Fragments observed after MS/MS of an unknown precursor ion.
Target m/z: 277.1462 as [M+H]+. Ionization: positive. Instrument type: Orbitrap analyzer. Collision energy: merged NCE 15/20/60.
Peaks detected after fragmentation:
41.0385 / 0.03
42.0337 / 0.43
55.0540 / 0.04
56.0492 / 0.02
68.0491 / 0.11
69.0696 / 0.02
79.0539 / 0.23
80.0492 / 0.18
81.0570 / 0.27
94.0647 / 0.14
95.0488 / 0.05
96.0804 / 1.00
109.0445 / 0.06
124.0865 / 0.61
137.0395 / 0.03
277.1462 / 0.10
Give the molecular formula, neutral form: C14H17FN4O
Any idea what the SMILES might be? Cc1ccc(F)cc1C(=O)NC(C)(C)c1cn(C)nn1
